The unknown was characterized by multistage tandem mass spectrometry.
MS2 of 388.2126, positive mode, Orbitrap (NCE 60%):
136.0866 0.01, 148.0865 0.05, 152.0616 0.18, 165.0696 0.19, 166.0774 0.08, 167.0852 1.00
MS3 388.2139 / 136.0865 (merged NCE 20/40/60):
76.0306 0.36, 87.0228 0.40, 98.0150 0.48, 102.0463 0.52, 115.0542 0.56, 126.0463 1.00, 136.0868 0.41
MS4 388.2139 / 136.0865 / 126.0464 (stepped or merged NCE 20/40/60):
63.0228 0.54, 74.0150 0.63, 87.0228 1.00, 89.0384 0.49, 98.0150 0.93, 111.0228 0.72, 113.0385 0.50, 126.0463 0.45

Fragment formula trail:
C23H26N5O+, minus C16H16N2O gives C7H10N3+
Determine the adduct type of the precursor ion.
[M+H]+
Which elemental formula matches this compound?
C23H25N5O
Please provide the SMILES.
c1(C(NC(=O)N(C)C2CN(c3ccc(C)nn3)C2)c2ccccc2)ccccc1
Best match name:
1-(diphenylmethyl)-3-methyl-3-[1-(6-methylpyridazin-3-yl)azetidin-3-yl]urea
